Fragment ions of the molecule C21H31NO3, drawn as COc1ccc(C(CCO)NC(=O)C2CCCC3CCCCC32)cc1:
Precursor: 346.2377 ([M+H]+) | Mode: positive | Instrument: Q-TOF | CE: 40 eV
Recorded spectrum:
LARGE:
121.066 [C8H9O+]	135.081 [C9H11O+]
MEDIUM:
147.081 [C10H11O+]	165.092 [C10H13O2+]	182.155 [C11H20NO+]
SMALL:
91.055 [C7H7+]	105.071 [C8H9+]	120.058 [C8H8O+]
Ion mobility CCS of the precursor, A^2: 188.6
